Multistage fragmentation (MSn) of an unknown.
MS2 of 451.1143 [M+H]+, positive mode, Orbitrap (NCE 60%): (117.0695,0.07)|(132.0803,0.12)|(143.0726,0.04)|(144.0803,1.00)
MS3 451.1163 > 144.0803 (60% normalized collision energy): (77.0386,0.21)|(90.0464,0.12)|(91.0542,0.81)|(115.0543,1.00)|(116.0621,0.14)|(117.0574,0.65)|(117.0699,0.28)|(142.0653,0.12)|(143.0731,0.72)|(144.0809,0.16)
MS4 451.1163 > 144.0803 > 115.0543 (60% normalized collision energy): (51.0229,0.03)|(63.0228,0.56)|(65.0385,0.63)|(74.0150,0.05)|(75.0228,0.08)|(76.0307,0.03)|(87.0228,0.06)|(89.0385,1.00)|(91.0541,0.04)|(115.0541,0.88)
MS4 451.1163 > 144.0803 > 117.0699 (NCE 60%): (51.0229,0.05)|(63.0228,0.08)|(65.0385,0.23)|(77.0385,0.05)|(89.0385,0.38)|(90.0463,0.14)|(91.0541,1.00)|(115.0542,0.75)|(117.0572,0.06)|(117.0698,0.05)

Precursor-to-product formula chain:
C21H24FN2O4S2+ -(C11H14FNO4S2)-> C10H10N+ -(CH3N)-> C9H7+
C21H24FN2O4S2+ -(C11H14FNO4S2)-> C10H10N+ -(CHN)-> C9H9+
{"formula": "C21H23FN2O4S2", "smiles": "c1(CCNC2CS(=O)(=O)CC2S(=O)(=O)c2ccc(F)c(C)c2)c[nH]c2ccccc12"}
